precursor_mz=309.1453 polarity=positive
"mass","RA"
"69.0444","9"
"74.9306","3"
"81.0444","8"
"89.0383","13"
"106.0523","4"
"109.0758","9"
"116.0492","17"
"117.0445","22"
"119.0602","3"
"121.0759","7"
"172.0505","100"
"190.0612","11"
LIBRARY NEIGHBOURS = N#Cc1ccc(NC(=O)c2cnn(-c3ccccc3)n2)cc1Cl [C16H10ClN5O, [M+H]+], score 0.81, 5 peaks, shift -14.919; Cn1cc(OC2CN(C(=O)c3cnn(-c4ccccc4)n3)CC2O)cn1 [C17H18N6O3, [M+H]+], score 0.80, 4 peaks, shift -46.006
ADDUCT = [M+H]+
FORMULA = C16H16N6O
RDBE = 12
NAME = 4-{3-[(1H-imidazol-1-yl)methyl]azetidine-1-carbonyl}-2-phenyl-2H-1,2,3-triazole
SMILES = O=C(c1cnn(-c2ccccc2)n1)N1CC(Cn2ccnc2)C1
INSTRUMENT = Orbitrap ID-X
COLLISION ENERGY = NCE 60
